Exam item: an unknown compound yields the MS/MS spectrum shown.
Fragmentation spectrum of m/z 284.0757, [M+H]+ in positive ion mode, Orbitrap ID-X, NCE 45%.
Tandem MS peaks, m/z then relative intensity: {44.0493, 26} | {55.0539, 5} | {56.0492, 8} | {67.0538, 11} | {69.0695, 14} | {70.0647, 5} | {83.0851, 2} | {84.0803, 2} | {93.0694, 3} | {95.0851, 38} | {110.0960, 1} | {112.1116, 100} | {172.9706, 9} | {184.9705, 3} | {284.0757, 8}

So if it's [M+H]+, the molecule itself is 284.0757 - 1.0073 = 283.0684 Da.
Allowing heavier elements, C12H18BrN3 fits at 0.0 ppm (RDBE 5).
Breaking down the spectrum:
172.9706 C5H6BrN2+, loss of C7H13N
112.1116 C7H14N+, loss of C5H5BrN2
95.0851 C7H11+, loss of C5H8BrN3
70.0647 C4H8N+, loss of C8H11BrN2
69.0695 C5H9+, loss of C7H10BrN3
67.0538 C5H7+, loss of C7H12BrN3
56.0492 C3H6N+, loss of C9H13BrN2
55.0539 C4H7+, loss of C8H12BrN3
44.0493 C2H6N+, loss of C10H13BrN2
Which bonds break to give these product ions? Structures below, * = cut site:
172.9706 *Nc1ccc(Br)cn1
112.1116 *CC1CCC(C)CN1
70.0647 *CC(C)CN*
69.0695 *CCC(C)C*
Solution: 5-Bromo-N-(((2S,5S)-5-methylpiperidin-2-yl)methyl)pyridin-2-amine (C12H18BrN3), SMILES CC1CCC(CNc2ccc(Br)cn2)NC1.
